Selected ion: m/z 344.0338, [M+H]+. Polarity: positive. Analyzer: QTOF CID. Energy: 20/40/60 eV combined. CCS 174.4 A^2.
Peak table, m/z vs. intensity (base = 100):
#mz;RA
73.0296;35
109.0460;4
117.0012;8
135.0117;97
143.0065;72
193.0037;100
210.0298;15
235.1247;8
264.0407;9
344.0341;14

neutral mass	343.0257
fragments	264.0407 C11H10ClF3NO+, 210.0298 C8H8ClF3N+, 193.0037 C8H5ClF3+, 135.0117 C4H7O3S+
formula	C12H13ClF3NO3S
groups	amide, benzene ring, trifluoromethyl, aryl chloride
smiles	CS(=O)(=O)CCC(=O)NC(c1ccc(Cl)cc1)C(F)(F)F
